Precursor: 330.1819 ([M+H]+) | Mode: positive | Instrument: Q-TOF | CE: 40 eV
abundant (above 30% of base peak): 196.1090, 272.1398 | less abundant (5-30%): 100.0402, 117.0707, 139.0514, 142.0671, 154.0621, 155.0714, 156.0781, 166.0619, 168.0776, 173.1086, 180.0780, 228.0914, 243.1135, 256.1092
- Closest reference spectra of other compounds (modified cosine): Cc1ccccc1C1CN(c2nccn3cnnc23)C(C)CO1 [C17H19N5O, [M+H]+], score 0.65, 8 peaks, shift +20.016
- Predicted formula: C18H23N3O3
- 2D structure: c1(OC)cc(OC)nc(N2CC(c3ccccc3C)OCC2C)n1
- Proposed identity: 4-(4,6-dimethoxypyrimidin-2-yl)-5-methyl-2-(2-methylphenyl)morpholine
